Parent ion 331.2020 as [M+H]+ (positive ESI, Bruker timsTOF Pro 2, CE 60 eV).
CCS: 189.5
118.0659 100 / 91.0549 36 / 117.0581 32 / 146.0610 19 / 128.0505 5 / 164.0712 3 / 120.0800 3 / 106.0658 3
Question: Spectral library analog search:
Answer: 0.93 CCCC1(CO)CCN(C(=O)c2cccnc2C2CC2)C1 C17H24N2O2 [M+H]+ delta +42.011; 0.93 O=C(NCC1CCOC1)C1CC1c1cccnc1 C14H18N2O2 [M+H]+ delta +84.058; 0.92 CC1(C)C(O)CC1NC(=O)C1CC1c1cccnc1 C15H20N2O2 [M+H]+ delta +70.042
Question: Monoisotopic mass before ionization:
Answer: 330.1943
Question: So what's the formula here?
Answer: C19H26N2O3
Question: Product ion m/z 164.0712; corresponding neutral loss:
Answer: C10H17NO
Question: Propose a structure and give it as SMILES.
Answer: C1CCC(N(CC(=O)OCC)C(=O)C2CC2c2cccnc2)CC1
